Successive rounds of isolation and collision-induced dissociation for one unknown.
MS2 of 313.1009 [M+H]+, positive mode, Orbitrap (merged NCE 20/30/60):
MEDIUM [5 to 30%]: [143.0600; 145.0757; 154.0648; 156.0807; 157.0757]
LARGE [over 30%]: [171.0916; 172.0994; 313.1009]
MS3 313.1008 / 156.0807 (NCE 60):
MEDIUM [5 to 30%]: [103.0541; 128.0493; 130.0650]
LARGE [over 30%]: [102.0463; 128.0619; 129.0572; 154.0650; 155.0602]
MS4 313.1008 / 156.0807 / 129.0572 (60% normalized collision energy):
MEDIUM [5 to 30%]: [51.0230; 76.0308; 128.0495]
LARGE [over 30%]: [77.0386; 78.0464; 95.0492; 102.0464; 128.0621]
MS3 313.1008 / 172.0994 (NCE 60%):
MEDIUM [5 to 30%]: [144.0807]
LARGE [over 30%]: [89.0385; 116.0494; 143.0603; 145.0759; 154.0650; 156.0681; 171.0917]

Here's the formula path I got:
C17H17N2O2S+, minus C6H7NO2S gives C11H10N+, minus C2H3 gives C9H7N+
C17H17N2O2S+, minus C6H5O2S gives C11H12N2+
Proposed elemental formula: C17H16N2O2S. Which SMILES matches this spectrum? Nc1cccc2c1c1c(n2S(=O)(=O)c2ccccc2)CCC1.
